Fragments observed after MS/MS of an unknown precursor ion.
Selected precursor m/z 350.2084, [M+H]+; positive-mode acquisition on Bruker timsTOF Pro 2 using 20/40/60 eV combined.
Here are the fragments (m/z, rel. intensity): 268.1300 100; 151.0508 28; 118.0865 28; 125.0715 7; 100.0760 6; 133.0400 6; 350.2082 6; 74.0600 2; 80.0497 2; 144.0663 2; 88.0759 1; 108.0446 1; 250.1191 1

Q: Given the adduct [M+H]+, what is the neutral mass? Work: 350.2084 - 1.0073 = 349.2011 Da.
My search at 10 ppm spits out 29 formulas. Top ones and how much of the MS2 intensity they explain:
C11H27N9O2S +0.8 ppm, 80%
C18H27N3O4 +2.8 ppm, 100%
C16H29F2N3OS +3.4 ppm, 65%
Formula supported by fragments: C18H27N3O4, +2.8 ppm, RDBE 7.
Explained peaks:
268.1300 C12H18N3O4+, loss of C6H10
151.0508 C7H7N2O2+, loss of C11H21NO2
133.0400 C7H5N2O+, loss of C11H23NO3
125.0715 C6H9N2O+, loss of C12H19NO3
118.0865 C5H12NO2+, loss of C13H16N2O2
100.0760 C5H10NO+, loss of C13H18N2O3; methylene-morpholinium
Substructure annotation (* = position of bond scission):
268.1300 *Oc1cc(CNC(=O)N2CCOC(CO)C2)ccn1
151.0508 *Oc1cc(CNC(*)=O)ccn1
133.0400 *C(=O)NCc1ccnc(*)c1
125.0715 *NCc1ccnc(O*)c1
Output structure O=C(NCc1ccnc(OC2CCCCC2)c1)N1CCOC(CO)C1, formula C18H27N3O4.
Why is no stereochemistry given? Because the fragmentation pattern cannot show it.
